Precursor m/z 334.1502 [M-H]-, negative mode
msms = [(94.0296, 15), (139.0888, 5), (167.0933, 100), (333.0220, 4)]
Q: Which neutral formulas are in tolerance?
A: C13H20F3N5O2 (+1.7 ppm), C12H25ClF3N3O2 (-3.8 ppm), C8H21ClF3N9 (+4.2 ppm), C12H24F3NO6 (+5.7 ppm), C16H27F2NS2 (+6.5 ppm); 34 CHNOPSFCl formulas within 10 ppm
Q: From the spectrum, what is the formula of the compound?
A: C13H20F3N5O2
Q: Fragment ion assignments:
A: 167.0933 C7H11N4O-; 94.0296 C5H4NO-
Q: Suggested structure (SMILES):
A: CCC(C)(NC(=O)Nc1ccn(CC(=O)N(C)C)n1)C(F)(F)F
Q: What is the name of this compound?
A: N,N-dimethyl-2-(3-{[(1,1,1-trifluoro-2-methylbutan-2-yl)carbamoyl]amino}-1H-pyrazol-1-yl)acetamide
Q: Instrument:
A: Bruker timsTOF Pro 2
Q: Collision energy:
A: 20 eV
Q: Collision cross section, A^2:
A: 179.1
